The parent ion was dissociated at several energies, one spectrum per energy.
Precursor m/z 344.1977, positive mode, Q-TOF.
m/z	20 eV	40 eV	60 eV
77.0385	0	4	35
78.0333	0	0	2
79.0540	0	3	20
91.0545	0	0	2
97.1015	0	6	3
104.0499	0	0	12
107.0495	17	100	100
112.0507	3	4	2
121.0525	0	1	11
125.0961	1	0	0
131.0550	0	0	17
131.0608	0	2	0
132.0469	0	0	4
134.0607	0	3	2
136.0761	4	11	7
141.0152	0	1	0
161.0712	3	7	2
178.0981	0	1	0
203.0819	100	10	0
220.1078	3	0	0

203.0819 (C11H11N2O2+) is most intense at low collision energy but is overtaken by 107.0495 (C7H7O+) at high collision energy.
Anyone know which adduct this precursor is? [M+H]+. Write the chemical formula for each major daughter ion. 203.0819 C11H11N2O2+; 136.0761 C8H10NO+; 107.0495 C7H7O+; 104.0499 C7H6N+; 79.0540 C6H7+; 77.0385 C6H5+. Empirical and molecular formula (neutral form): C19H25N3O3. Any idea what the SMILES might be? COc1ccccc1C(NC(=O)CC1CCCCC1)c1noc(C)n1. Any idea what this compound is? 2-cyclohexyl-N-[(2-methoxyphenyl)(5-methyl-1,2,4-oxadiazol-3-yl)methyl]acetamide.
